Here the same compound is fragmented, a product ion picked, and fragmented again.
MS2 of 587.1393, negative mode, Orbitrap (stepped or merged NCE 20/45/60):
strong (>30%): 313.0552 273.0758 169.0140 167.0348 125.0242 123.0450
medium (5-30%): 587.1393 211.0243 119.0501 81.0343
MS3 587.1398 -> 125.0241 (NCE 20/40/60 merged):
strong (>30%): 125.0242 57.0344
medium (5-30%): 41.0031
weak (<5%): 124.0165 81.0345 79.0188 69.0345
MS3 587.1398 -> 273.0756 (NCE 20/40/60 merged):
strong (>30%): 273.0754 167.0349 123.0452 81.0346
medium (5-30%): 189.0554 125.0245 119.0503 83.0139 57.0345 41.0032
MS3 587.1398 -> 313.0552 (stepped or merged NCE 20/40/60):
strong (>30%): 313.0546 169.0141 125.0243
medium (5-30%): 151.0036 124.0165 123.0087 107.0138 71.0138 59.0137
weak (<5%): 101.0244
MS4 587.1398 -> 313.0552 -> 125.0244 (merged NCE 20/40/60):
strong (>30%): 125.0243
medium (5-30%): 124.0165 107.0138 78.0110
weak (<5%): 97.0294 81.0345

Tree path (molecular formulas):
C28H27O14- -(C22H22O11)-> C6H5O3-
C28H27O14- -(C13H14O9)-> C15H13O5-
C28H27O14- -(C15H14O5)-> C13H13O9- -(C7H8O6)-> C6H5O3-
Adduct	[M-H]-
Formula	C28H28O14
Smiles	OC1C(COC(=O)c2cc(O)c(O)c(O)c2)OC(Oc2cc(O)c(C(=O)CCc3ccc(O)cc3)c(O)c2)C(O)C1O
